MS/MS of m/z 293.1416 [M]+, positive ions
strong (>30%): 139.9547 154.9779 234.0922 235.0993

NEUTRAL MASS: 293.1416
FORMULA: C19H19NO2
INSTRUMENT: Orbitrap ID-X
COLLISION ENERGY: 60% (normalized)
